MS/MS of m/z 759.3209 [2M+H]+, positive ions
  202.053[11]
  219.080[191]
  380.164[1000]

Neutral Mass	379.1566
Formula	C18H25N3O4S
Smiles	CCc1cccc(CNC(=O)N2CC3(C2)C(C(=O)NC)CCS3(=O)=O)c1
Name	N2-[(3-ethylphenyl)methyl]-N8-methyl-5,5-dioxo-5lambda6-thia-2-azaspiro[3.4]octane-2,8-dicarboxamide
Instrument	Bruker timsTOF Pro 2
Collision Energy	20 eV
Ccs	268.9
